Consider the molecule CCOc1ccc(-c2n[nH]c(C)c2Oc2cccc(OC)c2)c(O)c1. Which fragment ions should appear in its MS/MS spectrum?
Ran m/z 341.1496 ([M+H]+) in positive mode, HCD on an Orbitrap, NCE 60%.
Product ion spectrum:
57.0696:3.1, 120.0442:4.6, 120.0680:3.1, 133.0759:4.8, 147.0439:100.0, 148.0390:4.6, 161.0595:23.7, 161.0716:8.9, 162.0673:3.0, 162.0798:2.7, 175.0500:3.0, 175.0753:5.0, 189.0656:6.5, 190.0737:66.2, 218.1057:3.4, 242.0822:3.6
